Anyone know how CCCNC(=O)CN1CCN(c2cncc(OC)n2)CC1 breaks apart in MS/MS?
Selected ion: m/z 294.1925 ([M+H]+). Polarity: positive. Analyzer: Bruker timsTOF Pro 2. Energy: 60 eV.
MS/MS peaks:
mz:81.057 h:22 ann:C5H7N+ / mz:82.065 h:32 ann:C5H8N+ / mz:98.084 h:40 ann:C5H10N2+ / mz:107.061 h:27 ann:C6H7N2+ /
mz:108.069 h:100 ann:C6H8N2+ / mz:109.040 h:83 ann:C5H5N2O+ / mz:109.065 h:56 / mz:134.071 h:27 ann:C7H8N3+ /
mz:135.079 h:30 / mz:137.059 h:67 / mz:149.059 h:22 / mz:152.082 h:23 ann:C7H10N3O+ /
mz:163.075 h:57 / mz:164.081 h:44 ann:C8H10N3O+ / mz:177.078 h:90 ann:C8H9N4O+ / mz:192.101 h:46
